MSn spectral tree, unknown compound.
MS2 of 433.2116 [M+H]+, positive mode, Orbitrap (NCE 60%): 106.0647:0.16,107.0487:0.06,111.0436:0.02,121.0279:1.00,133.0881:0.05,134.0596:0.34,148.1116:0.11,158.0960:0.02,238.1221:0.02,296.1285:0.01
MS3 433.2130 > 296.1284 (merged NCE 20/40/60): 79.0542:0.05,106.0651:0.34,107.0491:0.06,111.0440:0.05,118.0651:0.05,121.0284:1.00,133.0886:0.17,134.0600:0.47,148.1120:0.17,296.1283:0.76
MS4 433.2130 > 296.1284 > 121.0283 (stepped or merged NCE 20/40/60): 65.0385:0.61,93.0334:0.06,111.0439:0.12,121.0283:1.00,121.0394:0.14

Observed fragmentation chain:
C26H29N2O4+ -(C8H11NO)-> C18H18NO3+ -(C11H13NO)-> C7H5O2+
- Top-ranked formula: C26H28N2O4
- Inferred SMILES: CCOc1ccccc1NC(=O)c1ccc(OCC(=O)Nc2ccccc2C(C)C)cc1
